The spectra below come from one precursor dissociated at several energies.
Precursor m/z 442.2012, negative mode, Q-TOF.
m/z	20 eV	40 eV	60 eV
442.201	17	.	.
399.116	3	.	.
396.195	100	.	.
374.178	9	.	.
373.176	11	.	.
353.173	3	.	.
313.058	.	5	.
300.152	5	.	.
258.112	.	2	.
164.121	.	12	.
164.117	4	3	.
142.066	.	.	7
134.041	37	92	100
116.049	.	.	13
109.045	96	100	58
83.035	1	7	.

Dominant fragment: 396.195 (C20H23FN7O-) at low energy, 134.041 (C8H5FN-) at high energy.
Adduct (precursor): [M+HCOO]-
Assign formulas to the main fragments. 396.195 C20H23FN7O-, 134.041 C8H5FN-, 116.049 C8H6N-, 109.045 C7H6F-
What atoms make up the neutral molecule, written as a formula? C20H24FN7O
Elucidated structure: Cc1nnnn1C(Cc1ccc(F)cc1)C(=O)N1CCC(Cc2cnn(C)c2)C1
